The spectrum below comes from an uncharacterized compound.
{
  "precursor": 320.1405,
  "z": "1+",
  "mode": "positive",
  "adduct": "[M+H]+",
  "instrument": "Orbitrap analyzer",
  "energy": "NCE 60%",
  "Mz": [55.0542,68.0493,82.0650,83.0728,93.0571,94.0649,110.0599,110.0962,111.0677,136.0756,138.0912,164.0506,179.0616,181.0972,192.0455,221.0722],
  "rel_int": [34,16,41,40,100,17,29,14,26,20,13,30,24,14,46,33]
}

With [M+H]+ as the ion type, we get M = 320.1405 - 1.0073 = 319.1332.
Accurate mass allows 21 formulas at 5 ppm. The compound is C16H18FN3O3 (0.0 ppm, 9 rings plus double bonds).
Working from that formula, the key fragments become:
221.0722 C11H10FN2O2+, loss of C5H9NO
192.0455 C10H7FNO2+, loss of C6H12N2O
164.0506 C9H7FNO+, loss of C7H12N2O2
111.0677 C6H9NO+, loss of C10H10FN2O2
110.0599 C6H8NO+, loss of C10H11FN2O2
93.0571 C6H7N+, loss of C10H12FN2O3
83.0728 C5H9N+, loss of C11H10FN2O3
82.0650 C5H8N+, loss of C11H11FN2O3
55.0542 C4H7+, loss of C12H12FN3O3
Possible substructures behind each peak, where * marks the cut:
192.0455 *C1CC(=O)N(c2cccc(F)c2)C1=O
111.0677 *C(=O)C1CCN(*)CC1
110.0599 *C(=O)C1CCN(*)CC1
83.0728 *C1CCN(*)CC1
Taken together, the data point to 1-[1-(3-fluorophenyl)-2,5-dioxopyrrolidin-3-yl]piperidine-4-carboxamide (C16H18FN3O3; C1(C(N)=O)CCN(C2CC(=O)N(c3cccc(F)c3)C2=O)CC1).
